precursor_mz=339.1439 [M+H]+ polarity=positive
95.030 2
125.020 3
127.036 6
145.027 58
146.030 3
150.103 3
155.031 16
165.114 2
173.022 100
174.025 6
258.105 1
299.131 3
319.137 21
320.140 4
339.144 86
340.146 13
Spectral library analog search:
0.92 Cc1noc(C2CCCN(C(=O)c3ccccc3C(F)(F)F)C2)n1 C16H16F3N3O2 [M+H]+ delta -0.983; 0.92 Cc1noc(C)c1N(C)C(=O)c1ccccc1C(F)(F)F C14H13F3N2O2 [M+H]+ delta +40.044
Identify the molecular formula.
C16H17F3N4O
Which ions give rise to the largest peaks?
319.137 C16H17F2N4O+, 299.131 C16H16FN4O+, 173.022 C8H4F3O+, 155.031 C8H5F2O+, 145.027 C7H4F3+, 127.036 C7H5F2+
Functional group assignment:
amide; benzene ring; piperidine; aryl fluoride
Propose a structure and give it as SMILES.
Cc1nc(C2CCCN(C(=O)c3ccc(F)c(C(F)F)c3)C2)n[nH]1
Identify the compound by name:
1-[3-(difluoromethyl)-4-fluorobenzoyl]-3-(5-methyl-1H-1,2,4-triazol-3-yl)piperidine
Which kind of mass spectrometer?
Bruker timsTOF Pro 2
Which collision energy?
20/40/60 eV combined
